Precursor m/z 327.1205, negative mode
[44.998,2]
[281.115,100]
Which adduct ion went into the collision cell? [M+HCOO]-. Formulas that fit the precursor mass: C14H22N2S2 (-0.5 ppm), C14H14N6O (-2.2 ppm), C12H23ClO5 (-3.9 ppm); 14 CHNOPSFCl formulas within 5 ppm. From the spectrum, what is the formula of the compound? C14H14N6O. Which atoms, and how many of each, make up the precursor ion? C15H15N6O3-. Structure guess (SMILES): CCn1cc(C(=O)Nc2ccc(-n3ccnn3)cc2)cn1. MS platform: Orbitrap ID-X. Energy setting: NCE 15%.
